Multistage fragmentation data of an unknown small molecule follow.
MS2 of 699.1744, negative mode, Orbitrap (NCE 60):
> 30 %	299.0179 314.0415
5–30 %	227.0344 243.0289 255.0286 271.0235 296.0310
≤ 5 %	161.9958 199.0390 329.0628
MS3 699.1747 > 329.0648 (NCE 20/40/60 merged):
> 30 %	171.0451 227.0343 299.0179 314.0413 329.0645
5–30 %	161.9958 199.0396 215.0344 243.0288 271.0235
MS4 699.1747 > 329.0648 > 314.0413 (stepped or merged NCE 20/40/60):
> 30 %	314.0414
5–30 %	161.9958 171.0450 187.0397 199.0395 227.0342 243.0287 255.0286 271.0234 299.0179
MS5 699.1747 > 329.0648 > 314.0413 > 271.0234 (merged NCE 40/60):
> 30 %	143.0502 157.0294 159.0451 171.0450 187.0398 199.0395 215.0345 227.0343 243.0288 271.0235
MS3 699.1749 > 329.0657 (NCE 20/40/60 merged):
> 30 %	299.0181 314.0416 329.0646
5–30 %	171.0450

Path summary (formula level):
C30H35O19- -(C13H22O12)-> C17H13O7- -(CH3)-> C16H10O7- -(C2H3O)-> C14H7O6-
ADDUCT: [M+HCOO]-
FORMULA: C29H34O17
CLASS: Phenylpropanoids and polyketides > Isoflavonoids > Isoflavonoid O-glycosides
SMILES: COc1cc2occ(-c3ccc(OC4OC(COC5OC(CO)C(O)C(O)C5O)C(O)C(O)C4O)c(O)c3)c(=O)c2c(OC)c1O
